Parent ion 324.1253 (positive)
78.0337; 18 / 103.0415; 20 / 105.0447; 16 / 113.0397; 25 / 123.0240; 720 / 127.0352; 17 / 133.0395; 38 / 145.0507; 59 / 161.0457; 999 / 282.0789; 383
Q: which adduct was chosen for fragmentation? [M+H]+. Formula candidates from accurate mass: C17H14FN5O (-0.7 ppm), C9H16ClF2N9 (-1.6 ppm), C8H20ClF2N5O4 (+2.6 ppm), C14H23F2NOS2 (-2.8 ppm); 24 CHNOPSFCl formulas within 5 ppm. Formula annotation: C17H14FN5O. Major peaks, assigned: 282.0789 C14H9FN5O+. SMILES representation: CC(C)n1nnc2ccc(-c3noc(-c4ccc(F)cc4)n3)cc21. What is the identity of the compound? 6-[5-(4-FLUOROPHENYL)-1,2,4-OXADIAZOL-3-YL]-1-(PROPAN-2-YL)-1H-1,2,3-BENZOTRIAZOLE. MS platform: Orbitrap ID-X. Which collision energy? 60% (normalized).
